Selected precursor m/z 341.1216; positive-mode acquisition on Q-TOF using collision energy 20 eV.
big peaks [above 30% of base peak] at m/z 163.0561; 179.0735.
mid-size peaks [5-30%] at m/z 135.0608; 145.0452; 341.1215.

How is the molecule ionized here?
[M+H]+
Formulas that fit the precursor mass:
C18H14F2N4O (+2.2 ppm), C12H16F4N4O3 (-4.5 ppm), C15H21ClN4OS (+5.5 ppm), C17H22ClFN2S (-9.7 ppm); 77 CHNOPSFCl formulas within 10 ppm
Molecular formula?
C18H14F2N4O
Give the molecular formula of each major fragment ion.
163.0561 C10H8FO+; 145.0452 C10H6F+; 135.0608 C9H8F+
What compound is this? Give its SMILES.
O=C(Nc1cccc(F)c1-c1nc[nH]n1)C1CC1c1ccc(F)cc1
What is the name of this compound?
(1R,2R)-N-[3-fluoro-2-(1H-1,2,4-triazol-3-yl)phenyl]-2-(4-fluorophenyl)cyclopropane-1-carboxamide
